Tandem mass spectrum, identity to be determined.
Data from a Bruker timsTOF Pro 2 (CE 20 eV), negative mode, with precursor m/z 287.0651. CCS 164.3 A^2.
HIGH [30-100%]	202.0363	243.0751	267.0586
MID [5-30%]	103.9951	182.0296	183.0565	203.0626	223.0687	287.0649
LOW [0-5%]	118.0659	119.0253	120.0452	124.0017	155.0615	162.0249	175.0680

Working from [M-H]-: M = 287.0651 + 1.0073 = 288.0724 Da.
Formula: C12H11F3N2O3, +0.7 ppm, RDBE 7 (one of 47 candidates at 10 ppm).
Sub-formulas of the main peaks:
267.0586 C12H9F2N2O3-, loss of hydrogen fluoride (FH)
243.0751 C11H10F3N2O-, loss of carbon dioxide (CO2)
223.0687 C11H9F2N2O-, loss of CHFO2
203.0626 C11H8FN2O-, loss of CH2F2O2
202.0363 C8H5F3N2O-, loss of C4H5O2
183.0565 C11H7N2O-, loss of CH3F3O2
182.0296 C8H4F2N2O-, loss of C4H6FO2
124.0017 C3HF3NO-, loss of C9H9NO2
103.9951 C3F2NO-, loss of C9H10FNO2
Substructure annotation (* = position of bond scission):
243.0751 *c1cc(C(=O)N(CC=C)CC(F)(F)F)ccn1
202.0363 *c1cc(C(=O)N(*)CC(F)(F)F)ccn1
124.0017 *C(=O)N(*)CC(F)(F)F
With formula C12H11F3N2O3, the structure that explains the spectrum is C(=C)CN(CC(F)(F)F)C(=O)c1ccnc(C(=O)O)c1.
